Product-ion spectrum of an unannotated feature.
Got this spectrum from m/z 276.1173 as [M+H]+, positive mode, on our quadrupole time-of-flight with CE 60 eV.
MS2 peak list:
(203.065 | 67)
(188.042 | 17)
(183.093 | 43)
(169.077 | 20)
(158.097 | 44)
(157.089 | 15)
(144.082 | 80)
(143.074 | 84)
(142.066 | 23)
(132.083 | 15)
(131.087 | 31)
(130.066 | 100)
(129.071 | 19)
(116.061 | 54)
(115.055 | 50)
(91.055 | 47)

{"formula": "C14H17N3OS", "groups": "amide, thioether, benzene ring, imidazole", "smiles": "CNC(=O)CSc1nccn1-c1cc(C)cc(C)c1"}
